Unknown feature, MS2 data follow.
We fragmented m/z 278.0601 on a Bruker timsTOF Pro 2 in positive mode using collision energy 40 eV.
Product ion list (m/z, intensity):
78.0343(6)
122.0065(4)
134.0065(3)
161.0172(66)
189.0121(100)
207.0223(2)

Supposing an [M+H]+ ion, M works out to 278.0601 - 1.0073 = 277.0528 Da.
Formula: C12H11N3O3S, +2.6 ppm, RDBE 9 (one of 44 candidates at 10 ppm).
MS2 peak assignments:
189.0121 C9H5N2OS+, loss of C3H7NO2
161.0172 C8H5N2S+, loss of C4H7NO3
78.0343 C5H4N+, loss of C7H8N2O3S
Each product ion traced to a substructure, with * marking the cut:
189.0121 *C(=O)c1csc(-c2ccccn2)n1
161.0172 *c1csc(-c2ccccn2)n1
78.0343 *c1ccccn1
In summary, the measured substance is O=C(O)CCNC(=O)c1csc(-c2ccccn2)n1, of composition C12H11N3O3S.
